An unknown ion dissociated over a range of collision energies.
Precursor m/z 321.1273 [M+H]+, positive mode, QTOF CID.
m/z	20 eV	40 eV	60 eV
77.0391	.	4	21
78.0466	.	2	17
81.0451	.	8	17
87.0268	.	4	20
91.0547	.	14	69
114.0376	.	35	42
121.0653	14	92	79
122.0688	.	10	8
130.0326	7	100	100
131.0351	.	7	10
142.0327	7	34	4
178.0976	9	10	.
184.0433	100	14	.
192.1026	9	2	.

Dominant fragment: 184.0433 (C8H10NO2S+) at low energy, 130.0326 (C5H8NOS+) at high energy.
fragments	184.0433 C8H10NO2S+, 142.0327 C6H8NOS+, 130.0326 C5H8NOS+, 121.0653 C8H9O+, 114.0376 C5H8NS+, 91.0547 C7H7+, 78.0466 C6H6+, 77.0391 C6H5+
formula	C16H20N2O3S
smiles	COc1cccc(CNC(=O)CCn2c(C)c(C)sc2=O)c1
